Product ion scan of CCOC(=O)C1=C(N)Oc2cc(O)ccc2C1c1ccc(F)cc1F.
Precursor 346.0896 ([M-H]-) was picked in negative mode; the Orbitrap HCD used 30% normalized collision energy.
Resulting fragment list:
m/z:
65.999 213.036 231.046 233.042 300.048
intensity:
0.41 0.09 0.06 1.00 0.14
